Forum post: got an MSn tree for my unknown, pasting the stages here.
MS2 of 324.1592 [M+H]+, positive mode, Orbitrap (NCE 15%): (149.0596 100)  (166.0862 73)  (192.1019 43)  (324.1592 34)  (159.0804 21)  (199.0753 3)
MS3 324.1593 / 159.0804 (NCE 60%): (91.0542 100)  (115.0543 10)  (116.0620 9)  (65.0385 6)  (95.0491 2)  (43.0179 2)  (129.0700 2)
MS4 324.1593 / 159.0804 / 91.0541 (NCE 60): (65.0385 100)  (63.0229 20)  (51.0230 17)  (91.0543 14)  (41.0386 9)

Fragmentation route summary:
C20H22NO3+, minus C9H11NO2 gives C11H11O+, minus C4H4O gives C7H7+
{"formula": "C20H21NO3", "smiles": "CCOc1ccccc1C(=O)NC(C)Cc1cc2ccccc2o1"}
